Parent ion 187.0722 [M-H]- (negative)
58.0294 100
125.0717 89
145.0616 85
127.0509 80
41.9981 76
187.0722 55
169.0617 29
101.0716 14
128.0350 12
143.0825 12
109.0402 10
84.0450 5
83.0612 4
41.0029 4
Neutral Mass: 188.0797
Formula: C7H12N2O4
Fragments: 169.0617 C7H9N2O3-; 145.0616 C5H9N2O3-; 128.0350 C5H6NO3-; 127.0509 C5H7N2O2-; 125.0717 C6H9N2O-; 101.0716 C4H9N2O-; 58.0294 C2H4NO-; 41.9981 CNO-
Neutral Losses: H2O (water) to 169.0617; C2H2O (ketene) to 145.0616; C5H7NO3 (pyroglutamic acid) to 58.0294
Rdbe: 3
Class: Organic acids and derivatives > Carboxylic acids and derivatives > Amino acids, peptides, and analogues
Np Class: Amino acids and Peptides; Small peptides; Dipeptides
Smiles: CC(=O)NC(CCC(N)=O)C(=O)O
Name: N-Acetyl-L-glutamine
Reported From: Caenorhabditis elegans
Instrument: Orbitrap ID-X
Collision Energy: merged NCE 20/30/60
